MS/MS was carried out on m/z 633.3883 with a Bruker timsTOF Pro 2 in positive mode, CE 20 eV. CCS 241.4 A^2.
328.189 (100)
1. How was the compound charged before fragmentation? [2M+Na]+
2. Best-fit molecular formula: C18H27NO3
